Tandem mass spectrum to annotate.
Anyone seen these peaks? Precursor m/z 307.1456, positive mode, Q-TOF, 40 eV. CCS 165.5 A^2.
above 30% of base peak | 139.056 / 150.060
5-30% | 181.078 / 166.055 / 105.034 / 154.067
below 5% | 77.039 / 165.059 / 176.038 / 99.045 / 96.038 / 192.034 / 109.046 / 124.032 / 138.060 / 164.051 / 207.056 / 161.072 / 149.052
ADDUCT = [M+H]+
NEUTRAL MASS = 306.1380
PRECURSOR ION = C16H20FN2O3+
FORMULA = C16H19FN2O3
RDBE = 8
GROUPS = methoxy, benzene ring, aryl fluoride
SMILES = CCOC1CC(c2nc(Cc3ccc(OC)c(F)c3)no2)C1
